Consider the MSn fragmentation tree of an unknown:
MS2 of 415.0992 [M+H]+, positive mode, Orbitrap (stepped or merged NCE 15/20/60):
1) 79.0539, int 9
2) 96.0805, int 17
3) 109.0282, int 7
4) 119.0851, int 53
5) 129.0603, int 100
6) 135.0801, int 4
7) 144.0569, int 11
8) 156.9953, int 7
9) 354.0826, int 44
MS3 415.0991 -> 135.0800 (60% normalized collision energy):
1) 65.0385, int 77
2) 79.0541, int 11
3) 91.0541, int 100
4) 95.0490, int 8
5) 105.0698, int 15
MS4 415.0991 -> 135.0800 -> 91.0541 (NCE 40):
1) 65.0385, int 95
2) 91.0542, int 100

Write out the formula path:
C17H23N2O6S2+ -(C8H12N2O5S2)-> C9H11O+ -(C2H4O)-> C7H7+
1. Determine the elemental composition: C17H22N2O6S2
2. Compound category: Benzene and substituted derivatives
3. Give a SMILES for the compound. CC1(C)SCCN(S(=O)(=O)c2ccc(OCC#CCO)cc2)C1C(=O)NO
4. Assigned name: Apratastat
